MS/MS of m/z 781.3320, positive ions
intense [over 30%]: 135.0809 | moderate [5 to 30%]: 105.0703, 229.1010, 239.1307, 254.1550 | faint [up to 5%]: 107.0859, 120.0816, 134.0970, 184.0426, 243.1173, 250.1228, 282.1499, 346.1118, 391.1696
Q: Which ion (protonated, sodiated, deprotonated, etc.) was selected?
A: [2M+H]+
Q: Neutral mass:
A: 390.1613
Q: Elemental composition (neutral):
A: C20H26N2O4S
Q: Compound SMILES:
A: COc1ccc(C)cc1CC(=O)Nc1cc(S(=O)(=O)N(C)C)cc(C)c1C
Q: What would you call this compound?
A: N-[5-(dimethylsulfamoyl)-2,3-dimethylphenyl]-2-(2-methoxy-5-methylphenyl)acetamide
Q: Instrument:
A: Bruker timsTOF Pro 2
Q: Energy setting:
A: 60 eV
Q: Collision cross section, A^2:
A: 274.4
